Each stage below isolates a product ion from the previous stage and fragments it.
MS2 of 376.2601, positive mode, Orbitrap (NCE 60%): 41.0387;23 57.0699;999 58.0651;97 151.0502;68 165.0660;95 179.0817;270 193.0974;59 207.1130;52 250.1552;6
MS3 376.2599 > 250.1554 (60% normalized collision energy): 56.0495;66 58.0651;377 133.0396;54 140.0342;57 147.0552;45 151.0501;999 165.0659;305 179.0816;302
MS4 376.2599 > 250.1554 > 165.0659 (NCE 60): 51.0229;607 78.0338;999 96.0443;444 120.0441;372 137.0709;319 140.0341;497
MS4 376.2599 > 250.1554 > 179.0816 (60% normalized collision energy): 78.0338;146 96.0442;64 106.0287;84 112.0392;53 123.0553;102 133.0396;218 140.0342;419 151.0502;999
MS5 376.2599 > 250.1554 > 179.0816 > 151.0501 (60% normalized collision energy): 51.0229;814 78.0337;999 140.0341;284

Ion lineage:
C21H34N3O3+ -(C8H14O)-> C13H20N3O2+ -(C5H11N)-> C8H9N2O2+
C21H34N3O3+ -(C8H14O)-> C13H20N3O2+ -(C4H9N)-> C9H11N2O2+ -(C2H4)-> C7H7N2O2+
1. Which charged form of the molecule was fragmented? [M+H]+
2. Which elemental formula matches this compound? C21H33N3O3
3. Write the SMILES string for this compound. CCOC(=O)c1ccc(N2CCCN(C(=O)C(C)C(CC)CC)CC2)nc1
